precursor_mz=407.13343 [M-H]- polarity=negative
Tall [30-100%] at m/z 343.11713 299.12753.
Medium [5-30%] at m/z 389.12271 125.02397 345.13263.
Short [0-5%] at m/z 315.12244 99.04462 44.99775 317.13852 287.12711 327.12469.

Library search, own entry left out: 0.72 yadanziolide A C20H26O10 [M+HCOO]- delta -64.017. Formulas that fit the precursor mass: C19H19F3N4O3 (-0.5 ppm), C18H27Cl2F5 (-0.7 ppm), C16H28F4O3S2 (-2.2 ppm), C20H24O9 (-3.2 ppm), C16H20N6O7 (+3.3 ppm); 89 CHNOPSFCl formulas within 5 ppm. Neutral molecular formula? C20H24O9. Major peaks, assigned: 389.12271 C20H21O8-; 345.13263 C19H21O6-; 343.11713 C19H19O6-; 299.12753 C18H19O4-; 125.02397 C6H5O3-. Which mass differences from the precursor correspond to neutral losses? H2O (water) to 389.12271. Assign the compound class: Prenol lipids / Terpene lactones. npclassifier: Terpenoids / Triterpenoids / Quassinoids. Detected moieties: lactone; ketone; alcohol. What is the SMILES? OC1C(=C)C2(O)C(O)C(=O)OC3CC4C(C)=CC(=O)C(O)C4(C)C4C1(O)OCC342. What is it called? Eurycomanone. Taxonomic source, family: Simaroubaceae. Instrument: Orbitrap ID-X. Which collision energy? 15% (normalized).
